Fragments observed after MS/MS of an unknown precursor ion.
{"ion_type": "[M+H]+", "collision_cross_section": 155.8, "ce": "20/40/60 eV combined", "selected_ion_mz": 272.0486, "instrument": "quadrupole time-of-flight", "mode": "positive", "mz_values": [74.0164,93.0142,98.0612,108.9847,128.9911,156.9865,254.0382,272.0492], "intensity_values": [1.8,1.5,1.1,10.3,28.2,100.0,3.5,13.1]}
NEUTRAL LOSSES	H2O (water) to 254.0382
FORMULA	C12H11ClFNO3
RDBE	7
GROUPS	carboxylic acid; amide; benzene ring; pyrrolidine; aryl fluoride; aryl chloride
SMILES	O=C(O)C1CCN(C(=O)c2ccc(Cl)cc2F)C1
NAME	1-(4-chloro-2-fluorobenzoyl)pyrrolidine-3-carboxylic acid
